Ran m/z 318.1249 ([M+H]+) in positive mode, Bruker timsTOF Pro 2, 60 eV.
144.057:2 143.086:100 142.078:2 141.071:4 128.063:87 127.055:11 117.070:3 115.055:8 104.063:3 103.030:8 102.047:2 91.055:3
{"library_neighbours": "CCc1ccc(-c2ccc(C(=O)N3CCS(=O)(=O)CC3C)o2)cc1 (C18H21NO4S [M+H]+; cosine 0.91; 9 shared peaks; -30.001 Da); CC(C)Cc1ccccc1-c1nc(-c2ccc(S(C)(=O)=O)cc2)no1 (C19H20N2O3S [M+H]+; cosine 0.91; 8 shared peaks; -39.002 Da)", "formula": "C19H15N3O2", "fragments": "143.086 C11H11+; 128.063 C10H8+; 127.055 C10H7+; 115.055 C9H7+; 103.030 C6H3N2+", "smiles": "CCc1ccc(-c2ccc(C(=O)Nc3ccc(C#N)cn3)o2)cc1"}
